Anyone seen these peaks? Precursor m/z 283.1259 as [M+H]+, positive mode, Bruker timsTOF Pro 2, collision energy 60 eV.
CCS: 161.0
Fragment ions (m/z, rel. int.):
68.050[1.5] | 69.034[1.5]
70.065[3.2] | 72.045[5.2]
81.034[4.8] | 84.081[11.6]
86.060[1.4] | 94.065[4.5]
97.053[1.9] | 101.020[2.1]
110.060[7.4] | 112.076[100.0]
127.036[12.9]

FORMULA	C14H16F2N2O2
SMILES	CN1CCC(NC(=O)Cc2cccc(F)c2F)CC1=O
